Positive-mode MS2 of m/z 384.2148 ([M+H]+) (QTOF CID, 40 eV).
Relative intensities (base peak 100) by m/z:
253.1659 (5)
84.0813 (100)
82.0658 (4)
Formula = C19H25N7O2
Fragments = 84.0813 C5H10N+; 82.0658 C5H8N+
Smiles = CN1CCCC1C(=O)N1CCN(C(=O)Cn2nnc(-c3ccccc3)n2)CC1
